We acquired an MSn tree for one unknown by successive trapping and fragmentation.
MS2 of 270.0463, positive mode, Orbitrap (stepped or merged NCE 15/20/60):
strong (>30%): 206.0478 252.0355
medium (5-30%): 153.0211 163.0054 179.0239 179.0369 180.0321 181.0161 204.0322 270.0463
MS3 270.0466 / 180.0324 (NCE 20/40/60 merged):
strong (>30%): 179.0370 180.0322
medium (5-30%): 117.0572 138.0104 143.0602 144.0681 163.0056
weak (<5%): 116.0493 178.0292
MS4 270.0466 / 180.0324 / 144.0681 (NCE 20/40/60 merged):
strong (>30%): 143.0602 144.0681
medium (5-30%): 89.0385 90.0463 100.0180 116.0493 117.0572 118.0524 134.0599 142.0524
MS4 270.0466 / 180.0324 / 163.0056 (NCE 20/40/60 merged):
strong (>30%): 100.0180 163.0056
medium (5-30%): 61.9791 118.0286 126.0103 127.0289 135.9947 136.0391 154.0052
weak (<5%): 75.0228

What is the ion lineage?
C11H13ClN3OS+, minus C3H6OS gives C8H7ClN3+, minus H3N gives C8H4ClN2+
ADDUCT	[M+H]+
FORMULA	C11H12ClN3OS
SMILES	C[S+]([O-])CCNc1ccc2cc(Cl)cnc2n1
